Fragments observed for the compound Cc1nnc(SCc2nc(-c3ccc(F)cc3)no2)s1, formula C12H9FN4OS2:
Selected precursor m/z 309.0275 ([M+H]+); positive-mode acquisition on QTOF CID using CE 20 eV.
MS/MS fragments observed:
172.984,100;97.040,17;144.989,12 <C4H5N2S2+>;174.980,12;69.045,10;309.028,10 <C12H10FN4OS2+>;163.031,5 <C8H4FN2O+>
